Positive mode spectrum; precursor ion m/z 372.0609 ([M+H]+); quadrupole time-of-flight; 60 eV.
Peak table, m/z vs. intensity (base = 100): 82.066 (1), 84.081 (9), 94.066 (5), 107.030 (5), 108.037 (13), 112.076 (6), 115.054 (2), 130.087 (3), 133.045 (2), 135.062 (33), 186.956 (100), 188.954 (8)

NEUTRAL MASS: 371.0532
PRECURSOR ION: C16H20BrFNO3+
DIAGNOSTIC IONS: 84.081 = tetrahydropyridinium (piperidine type)
FORMULA: C16H19BrFNO3
GROUPS: carboxylic acid; amide; benzene ring; piperidine; aryl fluoride; aryl bromide
SMILES: C1CC(C(=O)O)CCN1C(=O)C(C)Cc1ccc(F)c(Br)c1
NAME: 1-[3-(3-bromo-4-fluorophenyl)-2-methylpropanoyl]piperidine-4-carboxylic acid
